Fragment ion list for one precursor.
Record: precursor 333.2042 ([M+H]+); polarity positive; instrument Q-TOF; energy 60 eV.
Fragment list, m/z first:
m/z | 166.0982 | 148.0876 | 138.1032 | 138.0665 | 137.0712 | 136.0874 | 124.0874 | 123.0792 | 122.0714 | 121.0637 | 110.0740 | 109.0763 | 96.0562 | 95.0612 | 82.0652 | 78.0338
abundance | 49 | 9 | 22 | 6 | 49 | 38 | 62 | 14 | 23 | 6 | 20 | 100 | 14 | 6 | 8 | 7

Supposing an [M+H]+ ion, M works out to 333.2042 - 1.0073 = 332.1969 Da.
10 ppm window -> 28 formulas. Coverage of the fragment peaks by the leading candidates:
C13H25FN6O3 -0.9 ppm, 100%
C14H29N4O3P -2.4 ppm, 98%
C16H24N6O2 +2.6 ppm, 100%
C13H28N6O2S -7.6 ppm, 98%
Equal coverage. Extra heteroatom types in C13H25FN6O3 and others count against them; C16H24N6O2 stands (+2.6 ppm, RDBE 8).
Breaking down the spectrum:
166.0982 C8H12N3O+, loss of C8H13N3O
137.0712 C7H9N2O+, loss of C9H16N4O
136.0874 C7H10N3+, loss of C9H15N3O2
124.0874 C6H10N3+, loss of C10H15N3O2
109.0763 C6H9N2+, loss of C10H16N4O2
Putative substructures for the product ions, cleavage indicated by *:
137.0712 *C(=O)Cc1cc(C)nn1C
124.0874 *CCC(*)c1nc(C)n[nH]1
109.0763 *Cc1cc(C)nn1C
Annotation: Cc1cc(CC(=O)N(C)CC2OCCC2c2nc(C)n[nH]2)n(C)n1, C16H24N6O2
FYI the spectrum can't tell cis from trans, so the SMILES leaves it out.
